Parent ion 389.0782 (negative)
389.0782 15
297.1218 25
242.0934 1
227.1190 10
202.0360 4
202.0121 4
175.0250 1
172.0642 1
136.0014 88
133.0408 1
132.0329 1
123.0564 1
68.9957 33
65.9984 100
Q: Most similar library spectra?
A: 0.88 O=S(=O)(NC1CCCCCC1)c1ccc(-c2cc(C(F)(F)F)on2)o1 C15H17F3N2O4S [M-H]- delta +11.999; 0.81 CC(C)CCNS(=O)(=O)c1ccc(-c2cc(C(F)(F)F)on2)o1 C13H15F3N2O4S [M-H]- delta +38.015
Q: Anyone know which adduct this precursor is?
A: [M-H]-
Q: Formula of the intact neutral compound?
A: C16H17F3N2O4S
Q: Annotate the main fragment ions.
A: 202.0121 C8H3F3NO2-; 136.0014 C4HF3NO-; 68.9957 CF3-; 65.9984 C3NO-
Q: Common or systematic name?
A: N-[2-(CYCLOHEX-1-EN-1-YL)ETHYL]-5-[5-(TRIFLUOROMETHYL)-1,2-OXAZOL-3-YL]FURAN-2-SULFONAMIDE
Q: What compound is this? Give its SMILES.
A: O=S(=O)(NCCC1=CCCCC1)c1ccc(-c2cc(C(F)(F)F)on2)o1
Q: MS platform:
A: Orbitrap ID-X, MSn scans merged into one pseudo-MS2
Q: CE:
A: stepped or merged NCE 20/30/40/60
